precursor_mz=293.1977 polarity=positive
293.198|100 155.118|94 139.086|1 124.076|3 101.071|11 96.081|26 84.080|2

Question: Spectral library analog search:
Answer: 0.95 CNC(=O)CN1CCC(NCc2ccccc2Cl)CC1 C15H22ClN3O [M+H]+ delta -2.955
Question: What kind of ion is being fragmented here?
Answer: [M+H]+
Question: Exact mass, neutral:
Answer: 292.1899
Question: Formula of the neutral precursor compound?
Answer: C15H24N4O2
Question: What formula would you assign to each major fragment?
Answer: 155.118 C8H15N2O+; 101.071 C4H9N2O+; 96.081 C6H10N+
Question: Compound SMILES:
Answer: c1ccc(CNC2CCN(CC(=O)NC)CC2)nc1OC
Question: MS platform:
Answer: Bruker timsTOF Pro 2
Question: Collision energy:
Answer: 20 eV
Question: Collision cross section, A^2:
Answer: 169.5
